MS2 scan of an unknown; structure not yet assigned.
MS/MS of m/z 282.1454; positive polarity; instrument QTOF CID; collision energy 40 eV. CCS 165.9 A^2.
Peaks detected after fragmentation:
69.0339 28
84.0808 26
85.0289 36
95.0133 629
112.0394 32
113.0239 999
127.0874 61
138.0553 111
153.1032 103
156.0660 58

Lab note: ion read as [M+H]+, so M = 282.1454 - 1.0073 = 281.1381 Da.
Q: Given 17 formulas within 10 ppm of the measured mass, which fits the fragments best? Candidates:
C13H19N3O4 +2.0 ppm, 100%
C11H21F2N3OS +2.8 ppm, 63%
C8H20ClN7O2 +5.1 ppm, 65%
C11H16FN7O -6.8 ppm, 49%
Top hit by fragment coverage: C13H19N3O4 [+2.0 ppm, RDBE 6]
My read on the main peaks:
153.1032 C8H13N2O+, loss of C5H7NO3
138.0553 C7H8NO2+, loss of C6H12N2O2
127.0874 C6H11N2O+, loss of C7H9NO3
113.0239 C5H5O3+, loss of C8H15N3O
95.0133 C5H3O2+, loss of C8H17N3O2
Putative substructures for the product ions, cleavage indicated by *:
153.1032 *C(C)c1nc(C(C)(C)C)no1
138.0553 *C(=O)C1(C(=O)NC(*)C)CC1
127.0874 *c1nc(C(C)(C)C)no1
113.0239 *C(=O)C1(C(=O)O)CC1
Answer: C13H19N3O4, CC(NC(=O)C1(C(=O)O)CC1)c1nc(C(C)(C)C)no1
